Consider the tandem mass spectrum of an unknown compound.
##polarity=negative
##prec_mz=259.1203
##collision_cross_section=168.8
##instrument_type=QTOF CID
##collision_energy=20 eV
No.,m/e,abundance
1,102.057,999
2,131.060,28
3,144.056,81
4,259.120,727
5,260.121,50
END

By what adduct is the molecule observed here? [M-H]-. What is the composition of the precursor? C13H15N4O2-. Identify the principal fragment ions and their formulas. 144.056 C8H6N3-, 102.057 C4H8NO2-. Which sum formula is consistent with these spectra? C13H16N4O2. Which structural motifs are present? carboxylic acid; tertiary amine; benzene ring. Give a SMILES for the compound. CC(C(=O)O)N(C)Cc1cnn(-c2ccccc2)n1.
